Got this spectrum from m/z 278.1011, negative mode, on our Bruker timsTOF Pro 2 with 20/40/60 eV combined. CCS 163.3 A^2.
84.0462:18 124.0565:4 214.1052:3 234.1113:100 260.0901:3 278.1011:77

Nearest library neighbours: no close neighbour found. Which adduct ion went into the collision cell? [M-H]-. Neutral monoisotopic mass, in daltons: 279.1082. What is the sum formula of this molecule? C12H16F3NO3. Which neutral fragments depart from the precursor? CO2 (carbon dioxide) to 234.1113. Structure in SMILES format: C1C(NC(=O)C2CC2C(=O)O)CCCC1C(F)(F)F.
